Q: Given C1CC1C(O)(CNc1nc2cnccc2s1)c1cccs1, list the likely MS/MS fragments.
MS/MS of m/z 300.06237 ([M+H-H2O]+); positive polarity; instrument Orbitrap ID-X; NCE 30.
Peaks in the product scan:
62.01817 (23), 79.02083 (36), 152.02728 (57, C6H6N3S+), 266.07471 (100), 267.08289 (30), 300.06244 (79, C15H14N3S2+)
